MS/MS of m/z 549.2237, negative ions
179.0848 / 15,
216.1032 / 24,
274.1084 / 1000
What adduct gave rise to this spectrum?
[2M-H]-
Molecular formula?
C15H17NO4
Assigned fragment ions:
274.1084 C15H16NO4-
Identify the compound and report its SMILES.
O=C(O)COc1cccc(C(=O)NCC2CC=CC2)c1
Which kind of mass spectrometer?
Bruker timsTOF Pro 2
Energy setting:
20 eV
Collision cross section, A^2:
222.7
